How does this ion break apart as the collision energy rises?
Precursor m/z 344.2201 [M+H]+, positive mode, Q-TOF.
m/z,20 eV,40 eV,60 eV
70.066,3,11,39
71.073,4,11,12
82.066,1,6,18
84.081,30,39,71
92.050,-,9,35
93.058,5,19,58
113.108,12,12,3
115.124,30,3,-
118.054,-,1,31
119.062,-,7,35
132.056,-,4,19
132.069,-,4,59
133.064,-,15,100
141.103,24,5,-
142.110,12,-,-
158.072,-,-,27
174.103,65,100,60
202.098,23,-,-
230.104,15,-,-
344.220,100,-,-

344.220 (C17H26N7O+) rules the low-energy spectrum, and 133.064 (C9H9O+) rules the high-energy one.
Fragments	230.104 C11H12N5O+, 141.103 C7H13N2O+, 133.064 C9H9O+, 115.124 C6H15N2+, 113.108 C6H13N2+, 93.058 C6H7N+, 92.050 C6H6N+, 84.081 C5H10N+
Formula	C17H25N7O
Smiles	CCC(Nc1nnnn1-c1ccccc1)C(=O)N1CCCC(NC)C1
